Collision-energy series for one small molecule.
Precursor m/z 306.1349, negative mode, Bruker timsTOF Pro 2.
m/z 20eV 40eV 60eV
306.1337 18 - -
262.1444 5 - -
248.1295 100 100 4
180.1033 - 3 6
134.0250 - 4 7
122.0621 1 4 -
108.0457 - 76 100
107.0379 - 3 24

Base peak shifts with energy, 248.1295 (C14H18NO3-) first, then 108.0457 (C6H6NO-) at the top of the ramp.
1. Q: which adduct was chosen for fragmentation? [M-H]-
2. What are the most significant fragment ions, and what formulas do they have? 248.1295 C14H18NO3-; 108.0457 C6H6NO-; 107.0379 C6H5NO-
3. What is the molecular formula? C16H21NO5
4. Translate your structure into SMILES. CC(C(=O)Nc1cccc(OCC(=O)O)c1)C1CCOCC1
